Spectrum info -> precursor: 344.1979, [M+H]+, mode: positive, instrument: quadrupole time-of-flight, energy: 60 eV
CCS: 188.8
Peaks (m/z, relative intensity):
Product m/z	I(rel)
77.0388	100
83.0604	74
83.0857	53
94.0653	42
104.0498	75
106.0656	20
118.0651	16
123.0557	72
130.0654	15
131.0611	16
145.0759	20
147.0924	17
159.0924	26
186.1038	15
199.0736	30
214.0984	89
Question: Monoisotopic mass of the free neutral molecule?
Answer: 343.1896
Question: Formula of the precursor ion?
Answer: C19H26N3O3+
Question: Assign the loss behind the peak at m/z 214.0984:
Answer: C7H14O2
Question: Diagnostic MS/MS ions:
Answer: 77.0388 = phenyl
Question: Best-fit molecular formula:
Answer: C19H25N3O3
Question: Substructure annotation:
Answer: amide; benzene ring; pyrazole
Question: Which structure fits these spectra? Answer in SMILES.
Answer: Cc1c(NC(=O)COC2CCCCC2)c(=O)n(-c2ccccc2)n1C
